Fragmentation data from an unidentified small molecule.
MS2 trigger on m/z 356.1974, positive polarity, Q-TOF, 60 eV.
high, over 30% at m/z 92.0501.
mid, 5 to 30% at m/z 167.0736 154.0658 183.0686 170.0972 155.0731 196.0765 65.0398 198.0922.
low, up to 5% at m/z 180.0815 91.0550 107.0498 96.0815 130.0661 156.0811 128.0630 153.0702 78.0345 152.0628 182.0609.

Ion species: [M+H]+
Elemental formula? C20H25N3O3
Which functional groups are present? amide, alcohol, tertiary amine, benzene ring, pyridine, piperidine
SMILES: C1N(Cc2ccccc2OCc2cccnc2)CCCC1(O)CC(N)=O
Proposed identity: 2-[3-hydroxy-1-({2-[(pyridin-3-yl)methoxy]phenyl}methyl)piperidin-3-yl]acetamide
